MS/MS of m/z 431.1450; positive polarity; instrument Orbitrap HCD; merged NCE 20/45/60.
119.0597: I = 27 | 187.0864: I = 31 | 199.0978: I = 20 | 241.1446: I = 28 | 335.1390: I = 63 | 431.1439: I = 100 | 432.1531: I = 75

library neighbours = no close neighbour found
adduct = [M]+
formula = C20H25N5O2S2
class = Organoheterocyclic compounds > Pyridines and derivatives
smiles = O=S(=O)(c1cccs1)N1CCCC2(C1)Nc1cccnc1N=C2NC1CCCC1
name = (Chimeric precursor selection)
